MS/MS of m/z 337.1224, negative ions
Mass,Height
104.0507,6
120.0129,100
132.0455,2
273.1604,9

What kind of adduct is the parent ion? [M-H]-. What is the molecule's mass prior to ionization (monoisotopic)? 338.1300. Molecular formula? C16H22N2O4S. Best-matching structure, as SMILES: N(C(=O)C1CCOCC1)c1ccc(CS(=O)(=O)NCC=C)cc1. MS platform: Bruker timsTOF Pro 2. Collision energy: 40 eV. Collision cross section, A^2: 206.4.
